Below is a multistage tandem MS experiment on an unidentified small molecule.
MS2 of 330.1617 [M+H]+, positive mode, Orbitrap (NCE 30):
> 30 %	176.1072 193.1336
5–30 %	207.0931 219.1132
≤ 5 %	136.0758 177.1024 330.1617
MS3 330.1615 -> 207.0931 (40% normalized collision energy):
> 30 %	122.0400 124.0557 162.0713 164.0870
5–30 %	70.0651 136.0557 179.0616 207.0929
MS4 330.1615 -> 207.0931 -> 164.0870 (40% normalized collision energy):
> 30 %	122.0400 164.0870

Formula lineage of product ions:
C18H21FN3O2+ -(C7H9NO)-> C11H12FN2O+ -(CHNO)-> C10H11FN+
What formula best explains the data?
C18H20FN3O2
Q: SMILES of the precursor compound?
COc1ccccc1N1CCC(NC(=O)Nc2cccc(F)c2)C1
